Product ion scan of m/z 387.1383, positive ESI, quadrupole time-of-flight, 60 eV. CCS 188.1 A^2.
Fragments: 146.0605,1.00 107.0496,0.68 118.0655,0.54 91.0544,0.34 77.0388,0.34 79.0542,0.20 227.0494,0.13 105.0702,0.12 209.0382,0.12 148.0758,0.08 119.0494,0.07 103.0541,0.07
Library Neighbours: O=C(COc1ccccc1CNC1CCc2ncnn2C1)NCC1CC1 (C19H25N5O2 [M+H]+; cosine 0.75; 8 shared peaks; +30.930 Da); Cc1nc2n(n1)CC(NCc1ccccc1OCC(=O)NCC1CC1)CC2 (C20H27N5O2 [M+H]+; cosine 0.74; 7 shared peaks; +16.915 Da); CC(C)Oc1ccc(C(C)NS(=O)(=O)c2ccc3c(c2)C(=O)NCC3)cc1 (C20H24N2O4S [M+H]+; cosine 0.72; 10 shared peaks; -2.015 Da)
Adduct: [M+H]+
Neutral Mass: 386.1300
Formula: C20H22N2O4S
Rdbe: 11
Groups: lactam, sulfonamide, benzene ring
Smiles: O=C1NCCc2ccc(S(=O)(=O)NCc3ccccc3OCC3CC3)cc21
